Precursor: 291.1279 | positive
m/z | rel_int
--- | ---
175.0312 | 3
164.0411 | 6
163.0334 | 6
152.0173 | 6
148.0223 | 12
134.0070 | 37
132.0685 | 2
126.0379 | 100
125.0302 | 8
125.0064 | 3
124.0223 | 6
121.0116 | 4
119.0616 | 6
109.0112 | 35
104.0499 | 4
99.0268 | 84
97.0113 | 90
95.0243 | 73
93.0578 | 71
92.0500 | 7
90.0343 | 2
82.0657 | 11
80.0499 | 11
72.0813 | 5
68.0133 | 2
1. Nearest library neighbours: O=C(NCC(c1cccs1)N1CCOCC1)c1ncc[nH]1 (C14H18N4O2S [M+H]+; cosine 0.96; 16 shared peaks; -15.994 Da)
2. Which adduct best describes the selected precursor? [M+H]+
3. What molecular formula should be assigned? C14H18N4OS
4. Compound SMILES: C1CCCN1C(CNC(=O)c1ncc[nH]1)c1cccs1
5. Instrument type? Bruker timsTOF Pro 2
6. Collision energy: 60 eV
7. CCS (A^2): 164.6
